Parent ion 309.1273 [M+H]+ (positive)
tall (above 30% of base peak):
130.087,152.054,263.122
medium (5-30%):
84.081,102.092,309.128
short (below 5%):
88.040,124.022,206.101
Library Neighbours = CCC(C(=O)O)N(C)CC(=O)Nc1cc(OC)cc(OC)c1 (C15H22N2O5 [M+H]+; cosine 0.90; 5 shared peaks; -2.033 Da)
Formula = C15H20N2O3S
Precursor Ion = C15H21N2O3S+
Smiles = CCCC(NCC(=O)N1CCSc2ccccc21)C(=O)O
Instrument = Bruker timsTOF Pro 2
Collision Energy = 20 eV
Ccs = 172.6
